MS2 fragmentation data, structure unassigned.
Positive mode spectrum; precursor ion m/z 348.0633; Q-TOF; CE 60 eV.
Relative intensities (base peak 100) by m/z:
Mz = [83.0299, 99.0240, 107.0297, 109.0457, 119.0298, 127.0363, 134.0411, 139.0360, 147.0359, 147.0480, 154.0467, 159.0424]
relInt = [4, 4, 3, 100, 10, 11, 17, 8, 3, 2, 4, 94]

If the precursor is [M+H]+, then M = 348.0633 - 1.0073 = 347.0560 Da.
formula_candidates=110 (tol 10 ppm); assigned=C13H12F3N3O3S; error=+2.5 ppm; rdbe=8
Candidate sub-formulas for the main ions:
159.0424 C8H6F3+, loss of C5H7N3O3S
107.0297 C7H4F+, loss of C6H9F2N3O3S
In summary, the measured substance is O=S(=O)(Cc1ccccc1C(F)(F)F)Nc1noc(C2CC2)n1, of composition C13H12F3N3O3S.
